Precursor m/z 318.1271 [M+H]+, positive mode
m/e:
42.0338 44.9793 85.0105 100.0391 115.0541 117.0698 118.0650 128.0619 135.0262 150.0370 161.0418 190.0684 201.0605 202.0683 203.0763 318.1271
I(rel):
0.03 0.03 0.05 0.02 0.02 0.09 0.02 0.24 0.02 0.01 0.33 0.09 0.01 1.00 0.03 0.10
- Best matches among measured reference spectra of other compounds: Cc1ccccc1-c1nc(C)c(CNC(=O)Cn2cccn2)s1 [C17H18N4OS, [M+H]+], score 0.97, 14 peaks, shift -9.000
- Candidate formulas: C16H19N3O2S (+0.1 ppm), C11H22F3N3S2 (-2.8 ppm), C9H16FN9OS (+4.9 ppm); 24 CHNOPSFCl formulas within 5 ppm
- Molecular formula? C16H19N3O2S
- Which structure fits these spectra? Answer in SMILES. CC(=O)NCC(=O)NCc1sc(-c2ccccc2C)nc1C
- Instrument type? Orbitrap ID-X
- Collision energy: merged NCE 20/30/60
